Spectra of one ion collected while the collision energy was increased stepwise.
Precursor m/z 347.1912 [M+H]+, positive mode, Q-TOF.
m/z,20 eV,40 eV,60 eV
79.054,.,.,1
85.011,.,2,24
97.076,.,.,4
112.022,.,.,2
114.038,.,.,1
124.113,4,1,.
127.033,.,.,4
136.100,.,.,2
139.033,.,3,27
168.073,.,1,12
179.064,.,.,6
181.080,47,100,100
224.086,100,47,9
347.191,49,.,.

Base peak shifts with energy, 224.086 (C10H14N3OS+) first, then 181.080 (C9H13N2S+) at the top of the ramp.
fragments	224.086 C10H14N3OS+, 181.080 C9H13N2S+, 168.073 C8H12N2S+, 139.033 C6H7N2S+
formula	C18H26N4OS
smiles	O=C(NCCc1csc(N2CCCC2)n1)N1CC2CC=CCC2C1
